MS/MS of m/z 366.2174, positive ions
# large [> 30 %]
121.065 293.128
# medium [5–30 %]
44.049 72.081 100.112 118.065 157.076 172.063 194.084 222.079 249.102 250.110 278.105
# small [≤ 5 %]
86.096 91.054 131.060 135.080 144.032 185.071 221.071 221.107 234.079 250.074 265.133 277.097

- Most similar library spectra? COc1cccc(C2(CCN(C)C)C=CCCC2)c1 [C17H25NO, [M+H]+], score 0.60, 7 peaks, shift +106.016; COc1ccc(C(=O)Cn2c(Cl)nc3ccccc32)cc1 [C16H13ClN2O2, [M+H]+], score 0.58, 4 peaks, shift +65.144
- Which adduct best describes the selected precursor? [M+H]+
- exact_mass_neutral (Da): 365.2103
- What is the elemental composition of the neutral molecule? C22H27N3O2
- Major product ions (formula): 293.128 C18H17N2O2+, 278.105 C17H14N2O2+, 249.102 C16H13N2O+, 222.079 C14H10N2O+, 157.076 C10H9N2+, 121.065 C8H9O+, 100.112 C6H14N+, 72.081 C4H10N+
- Losses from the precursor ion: C4H11N (diethylamine) to 293.128
- What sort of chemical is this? Benzodiazines
- Annotation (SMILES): CCN(CC)CCn1c(=O)c(Cc2ccc(OC)cc2)nc2ccccc21
- Common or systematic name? Caroverine
- Which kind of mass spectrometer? Orbitrap ID-X
- CE: NCE 60
